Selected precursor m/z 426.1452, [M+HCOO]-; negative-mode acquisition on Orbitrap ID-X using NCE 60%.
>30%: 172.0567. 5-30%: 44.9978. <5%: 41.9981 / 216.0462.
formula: C19H19F4N3O
class: Phenylpyridines
groups: amide, tertiary amine, benzene ring, pyridine, piperidine, trifluoromethyl, aryl fluoride
smiles: O=C(NC1CCN(CC(F)(F)F)CC1)c1ccc(-c2cccc(F)c2)nc1
